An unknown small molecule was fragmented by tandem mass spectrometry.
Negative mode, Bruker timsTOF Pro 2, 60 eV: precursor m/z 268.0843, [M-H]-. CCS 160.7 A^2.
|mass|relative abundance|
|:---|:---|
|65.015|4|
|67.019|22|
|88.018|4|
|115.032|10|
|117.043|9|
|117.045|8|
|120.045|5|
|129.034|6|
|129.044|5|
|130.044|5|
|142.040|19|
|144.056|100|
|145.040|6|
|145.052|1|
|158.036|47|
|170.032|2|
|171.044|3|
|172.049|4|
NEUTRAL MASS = 269.0913
FRAGMENTS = 171.044 C11H7O2-; 144.056 C8H6N3-; 142.040 C8H4N3-; 67.019 C4H3O-
FORMULA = C13H11N5O2
RDBE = 11
SMILES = O=C(Nc1cccc(-n2cnnn2)c1C)c1ccco1
